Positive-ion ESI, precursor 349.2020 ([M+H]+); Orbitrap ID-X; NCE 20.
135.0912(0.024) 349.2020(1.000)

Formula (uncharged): C21H24N4O
Q: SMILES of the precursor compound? Cc1nc2c([nH]1)CC(C(=O)N1CCC(C#N)(c3ccccc3)CC1)CC2
